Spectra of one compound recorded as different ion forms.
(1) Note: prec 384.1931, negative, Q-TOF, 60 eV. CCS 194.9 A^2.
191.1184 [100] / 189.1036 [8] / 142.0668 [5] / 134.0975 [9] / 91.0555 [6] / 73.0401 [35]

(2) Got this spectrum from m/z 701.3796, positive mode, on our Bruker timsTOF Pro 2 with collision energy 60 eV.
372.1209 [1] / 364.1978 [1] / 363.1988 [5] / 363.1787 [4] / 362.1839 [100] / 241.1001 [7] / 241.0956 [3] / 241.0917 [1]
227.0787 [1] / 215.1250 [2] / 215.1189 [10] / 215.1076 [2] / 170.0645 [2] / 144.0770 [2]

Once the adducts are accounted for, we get 339.1949 from 384.1931 as [M+HCOO]-; 339.1952 from 701.3796 as [2M+Na]+.
- Empirical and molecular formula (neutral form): C20H25N3O2
- What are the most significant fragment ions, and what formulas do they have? from the [M+HCOO]- precursor, 191.1184 C11H15N2O-; 189.1036 C11H13N2O-; 134.0975 C9H12N-; 91.0555 C7H7-; 73.0401 C2H5N2O-
- Connectivity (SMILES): Cc1ccc(CNC(=O)NCC(=O)NCCCc2ccccc2)cc1
- Compound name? 2-({[(4-methylphenyl)methyl]carbamoyl}amino)-N-(3-phenylpropyl)acetamide
